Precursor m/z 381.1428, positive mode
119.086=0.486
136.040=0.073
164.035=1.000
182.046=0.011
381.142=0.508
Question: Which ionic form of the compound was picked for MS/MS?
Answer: [M+H]+
Question: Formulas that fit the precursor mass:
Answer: C12H19F3N8OS (+0.2 ppm), C19H19F3N2O3 (+2.0 ppm), C17H16F4N6 (-4.6 ppm), C17H18F6N2O (+8.4 ppm); 127 CHNOPSFCl formulas within 10 ppm
Question: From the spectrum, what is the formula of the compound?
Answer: C19H19F3N2O3
Question: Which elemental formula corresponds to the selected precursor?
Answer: C19H20F3N2O3+
Question: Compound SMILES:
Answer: Cc1ccc(CCN(CC(F)(F)F)C(=O)c2ccc3c(n2)OCCO3)cc1
Question: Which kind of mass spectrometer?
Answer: Bruker timsTOF Pro 2
Question: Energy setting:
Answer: 20 eV
Question: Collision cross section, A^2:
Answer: 175.6
